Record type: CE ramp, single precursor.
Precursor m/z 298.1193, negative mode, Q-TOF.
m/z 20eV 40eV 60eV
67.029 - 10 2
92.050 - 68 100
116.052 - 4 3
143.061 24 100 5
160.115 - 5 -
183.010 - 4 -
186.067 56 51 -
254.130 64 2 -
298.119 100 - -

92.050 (C6H6N-) becomes the base peak at high energy, while 298.119 (C16H16N3O3-) holds that role at low energy.
Q: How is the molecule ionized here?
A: [M-H]-
Q: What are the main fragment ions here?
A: 254.130 C15H16N3O-, 186.067 C10H8N3O-, 143.061 C9H7N2-, 92.050 C6H6N-, 67.029 C3H3N2-
Q: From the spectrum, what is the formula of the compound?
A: C16H17N3O3
Q: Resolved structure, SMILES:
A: CC1(C(=O)O)CCN(C(=O)c2cncn2-c2ccccc2)C1
Q: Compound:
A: 3-methyl-1-(1-phenyl-1H-imidazole-5-carbonyl)pyrrolidine-3-carboxylic acid
